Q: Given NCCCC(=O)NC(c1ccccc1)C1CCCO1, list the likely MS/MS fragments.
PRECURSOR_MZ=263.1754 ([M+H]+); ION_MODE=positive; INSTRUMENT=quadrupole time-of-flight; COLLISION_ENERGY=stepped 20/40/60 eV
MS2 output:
91.055	100	C7H7+
161.097	60	C11H13O+
86.061	17	C4H8NO+
246.149	16	C15H20NO2+
263.175	4	C15H23N2O2+
178.123	3	C11H16NO+
128.063	2	C10H8+
117.070	2	C9H9+
